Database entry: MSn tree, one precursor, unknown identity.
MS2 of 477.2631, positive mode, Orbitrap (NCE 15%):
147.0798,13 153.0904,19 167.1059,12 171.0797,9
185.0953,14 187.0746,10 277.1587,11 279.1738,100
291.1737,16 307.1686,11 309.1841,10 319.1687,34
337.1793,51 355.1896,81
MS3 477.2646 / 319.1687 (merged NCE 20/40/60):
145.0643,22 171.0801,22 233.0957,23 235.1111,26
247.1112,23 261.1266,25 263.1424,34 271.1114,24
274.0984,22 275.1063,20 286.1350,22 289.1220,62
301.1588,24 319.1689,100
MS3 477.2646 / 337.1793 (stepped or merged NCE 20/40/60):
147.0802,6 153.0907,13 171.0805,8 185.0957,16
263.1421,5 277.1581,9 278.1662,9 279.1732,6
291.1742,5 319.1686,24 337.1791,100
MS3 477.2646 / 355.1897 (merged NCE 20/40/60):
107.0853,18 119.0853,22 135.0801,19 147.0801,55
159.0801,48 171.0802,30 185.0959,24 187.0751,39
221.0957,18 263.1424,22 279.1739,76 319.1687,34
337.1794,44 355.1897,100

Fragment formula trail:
C27H38FO6+, minus C5H15FO4 gives C22H23O2+
C27H38FO6+, minus C5H13FO3 gives C22H25O3+
C27H38FO6+, minus C5H11FO2 gives C22H27O4+
adduct: [M+H]+
formula: C27H37FO6
class: Hydroxysteroids
smiles: CCCCC(=O)OC1(C(=O)CO)C(C)CC2C3CCC4=CC(=O)C=CC4(C)C3(F)C(O)CC21C
name: Betamethasone valerate
